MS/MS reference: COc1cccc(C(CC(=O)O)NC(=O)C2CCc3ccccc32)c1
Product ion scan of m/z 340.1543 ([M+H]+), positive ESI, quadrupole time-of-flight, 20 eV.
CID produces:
* 162.0918	999
* 117.0703	346
* 137.0602	338
* 136.0761	206
* 179.0709	198
* 161.0602	182
* 280.1336	135
* 196.0975	102
* 340.1550	62
* 322.1444	51
* 109.0652	26
* 178.0870	26
Ion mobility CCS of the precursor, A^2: 178.5
